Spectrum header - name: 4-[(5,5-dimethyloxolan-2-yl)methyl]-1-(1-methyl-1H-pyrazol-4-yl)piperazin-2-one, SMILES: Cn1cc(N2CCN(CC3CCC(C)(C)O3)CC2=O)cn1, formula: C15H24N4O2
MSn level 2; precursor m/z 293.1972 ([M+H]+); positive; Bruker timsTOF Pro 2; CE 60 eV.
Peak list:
medium (5-30%) | 81.044 82.052 95.085 80.049 107.060 93.045 96.069
strong (>30%) | 95.061 124.087 83.060 108.056 110.071 96.056 97.076 68.049 109.064
